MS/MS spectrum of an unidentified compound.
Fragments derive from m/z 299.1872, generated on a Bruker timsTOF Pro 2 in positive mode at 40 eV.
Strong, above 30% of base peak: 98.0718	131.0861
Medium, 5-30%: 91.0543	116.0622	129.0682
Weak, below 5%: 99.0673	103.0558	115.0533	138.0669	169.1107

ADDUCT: [M+H]+
NEUTRAL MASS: 298.1794
PRECURSOR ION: C17H23N4O+
FRAGMENTS: 131.0861 C10H11+, 98.0718 C4H8N3+, 91.0543 C7H7+
FORMULA: C17H22N4O
RDBE: 9
SMILES: CNCC(=O)Nc1c(C)cnn1C1CCCc2ccccc21
